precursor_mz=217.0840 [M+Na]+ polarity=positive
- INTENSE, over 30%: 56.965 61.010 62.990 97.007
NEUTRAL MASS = 194.0943
CANDIDATE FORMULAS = C11H14O3 (+2.5 ppm), C8H15FO4 (-3.4 ppm), C9H16F2S (+3.6 ppm)
FORMULA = C11H14O3
PRECURSOR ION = C11H14NaO3+
NAME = 5-[(E)-but-1-enyl]-4-methoxy-6-methylpyran-2-one
SMILES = CCC=Cc1c(OC)cc(=O)oc1C
INSTRUMENT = Orbitrap ID-X
COLLISION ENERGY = NCE 60
